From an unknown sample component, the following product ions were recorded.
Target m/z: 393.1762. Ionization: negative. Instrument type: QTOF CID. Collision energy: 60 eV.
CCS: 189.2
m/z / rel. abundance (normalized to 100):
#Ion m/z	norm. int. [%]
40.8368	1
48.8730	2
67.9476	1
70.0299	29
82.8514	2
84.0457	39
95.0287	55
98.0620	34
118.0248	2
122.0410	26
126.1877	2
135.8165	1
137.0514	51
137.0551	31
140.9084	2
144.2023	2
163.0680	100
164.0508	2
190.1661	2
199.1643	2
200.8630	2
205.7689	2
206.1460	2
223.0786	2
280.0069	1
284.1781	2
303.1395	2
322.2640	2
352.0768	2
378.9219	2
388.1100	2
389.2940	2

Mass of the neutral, [M+HCOO]- basis: 393.1762 - 44.9982 = 348.1780 Da
Accurate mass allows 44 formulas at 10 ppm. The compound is C15H23F3N4O2 (+2.0 ppm, 5 rings plus double bonds).
Subformula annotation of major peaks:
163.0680 C9H8FN2-, loss of C7H16F2N2O4
137.0514 C7H6FN2-, loss of C9H18F2N2O4
98.0620 C5H8NO-, loss of C11H16F3N3O3
84.0457 C4H6NO-, loss of C12H18F3N3O3
70.0299 C3H4NO-, loss of C13H20F3N3O3
Solution: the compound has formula C15H23F3N4O2 and SMILES Cc1nn(CC(F)(F)F)c(C)c1C(C)NC(=O)N1CCCC1CO.
